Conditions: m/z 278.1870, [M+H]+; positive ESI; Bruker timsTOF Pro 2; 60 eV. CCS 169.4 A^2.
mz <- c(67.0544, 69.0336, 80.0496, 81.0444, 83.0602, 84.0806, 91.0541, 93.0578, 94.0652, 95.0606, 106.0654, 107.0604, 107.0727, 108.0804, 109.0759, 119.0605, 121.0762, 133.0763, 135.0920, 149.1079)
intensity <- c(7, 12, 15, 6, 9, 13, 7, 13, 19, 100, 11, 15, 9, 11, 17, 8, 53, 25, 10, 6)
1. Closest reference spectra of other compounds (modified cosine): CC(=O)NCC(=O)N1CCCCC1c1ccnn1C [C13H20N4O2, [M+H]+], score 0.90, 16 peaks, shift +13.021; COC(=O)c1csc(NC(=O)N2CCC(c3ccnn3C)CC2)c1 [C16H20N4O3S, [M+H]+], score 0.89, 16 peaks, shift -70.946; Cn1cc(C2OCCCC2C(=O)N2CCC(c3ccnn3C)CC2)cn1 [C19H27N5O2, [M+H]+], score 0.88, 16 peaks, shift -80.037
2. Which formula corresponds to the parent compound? C15H23N3O2
3. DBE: 6
4. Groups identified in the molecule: amide; piperidine; pyrazole
5. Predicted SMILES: Cn1nccc1C1CCN(C(=O)CC2CCOC2)CC1
6. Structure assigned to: 1-[4-(1-methyl-1H-pyrazol-5-yl)piperidin-1-yl]-2-[(3R)-oxolan-3-yl]ethan-1-one
